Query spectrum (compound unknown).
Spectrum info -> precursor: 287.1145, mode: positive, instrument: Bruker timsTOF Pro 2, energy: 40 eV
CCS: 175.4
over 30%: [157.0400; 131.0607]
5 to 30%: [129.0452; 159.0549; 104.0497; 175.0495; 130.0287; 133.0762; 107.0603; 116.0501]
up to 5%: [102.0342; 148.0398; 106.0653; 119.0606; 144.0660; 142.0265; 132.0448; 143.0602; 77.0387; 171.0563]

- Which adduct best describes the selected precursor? [M+H]+
- Neutral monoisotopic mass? 286.1066
- Which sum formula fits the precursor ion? C14H15N4O3+
- For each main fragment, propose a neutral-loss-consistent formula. 157.0400 C9H5N2O+, 130.0287 C8H4NO+, 129.0452 C8H5N2+, 116.0501 C8H6N+, 104.0497 C7H6N+
- Determine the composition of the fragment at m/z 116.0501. C8H6N+
- What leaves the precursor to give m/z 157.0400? C5H10N2O2
- Determine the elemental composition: C14H14N4O3
- Calculate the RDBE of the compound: 10
- Detected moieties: carboxylic acid, amide, benzene ring
- Propose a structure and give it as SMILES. C=CCCC(=O)Nc1ccc(-n2cc(C(=O)O)nn2)cc1
